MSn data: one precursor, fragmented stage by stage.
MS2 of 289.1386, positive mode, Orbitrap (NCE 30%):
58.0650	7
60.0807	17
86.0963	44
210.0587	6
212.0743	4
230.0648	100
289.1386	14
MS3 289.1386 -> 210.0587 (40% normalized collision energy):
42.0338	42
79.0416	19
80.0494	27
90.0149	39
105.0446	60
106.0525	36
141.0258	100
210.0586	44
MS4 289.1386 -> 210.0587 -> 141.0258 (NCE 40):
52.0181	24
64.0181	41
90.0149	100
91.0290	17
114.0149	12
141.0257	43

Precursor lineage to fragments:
C11H16F3N6+ -(C3H10FN)-> C8H6F2N5+
Precursor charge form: [M+H]+
Which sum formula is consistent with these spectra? C11H15F3N6
Report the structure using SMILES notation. CCN(C)CCNc1ccc2nnc(C(F)(F)F)n2n1
